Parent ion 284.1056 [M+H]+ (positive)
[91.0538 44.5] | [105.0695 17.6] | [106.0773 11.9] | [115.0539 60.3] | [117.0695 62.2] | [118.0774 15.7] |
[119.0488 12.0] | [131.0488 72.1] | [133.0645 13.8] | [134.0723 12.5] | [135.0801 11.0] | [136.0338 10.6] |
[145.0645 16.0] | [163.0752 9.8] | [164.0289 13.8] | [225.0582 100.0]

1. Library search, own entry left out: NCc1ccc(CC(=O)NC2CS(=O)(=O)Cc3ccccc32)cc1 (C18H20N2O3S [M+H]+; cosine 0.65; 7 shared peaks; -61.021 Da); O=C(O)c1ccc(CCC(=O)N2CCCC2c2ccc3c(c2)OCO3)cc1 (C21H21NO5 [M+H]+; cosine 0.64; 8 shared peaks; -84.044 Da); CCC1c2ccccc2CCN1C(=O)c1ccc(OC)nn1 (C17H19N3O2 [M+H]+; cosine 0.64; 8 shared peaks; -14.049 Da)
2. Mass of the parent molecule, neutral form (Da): 283.0991
3. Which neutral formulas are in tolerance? C13H10FN7 (+0.5 ppm), C11H19ClFNO4 (-1.2 ppm), C9H15F2N3O5 (+1.2 ppm), C10H19F2N3S2 (-1.8 ppm), C12H17N3O3S (-2.6 ppm); 14 CHNOPSFCl formulas within 5 ppm
4. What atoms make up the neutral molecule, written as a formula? C12H17N3O3S
5. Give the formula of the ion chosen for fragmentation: C12H18N3O3S+
6. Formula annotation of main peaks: 225.0582 C11H13O3S+; 145.0645 C10H9O+; 136.0338 C8H8S+; 118.0774 C9H10+; 117.0695 C9H9+; 115.0539 C9H7+; 91.0538 C7H7+
7. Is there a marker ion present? 91.0538 = benzyl/tropylium
8. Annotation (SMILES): c1cc(C(=O)N=C(N)N)cc(S(C)(=O)=O)c1C(C)C
9. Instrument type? Orbitrap ID-X
10. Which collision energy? NCE 60
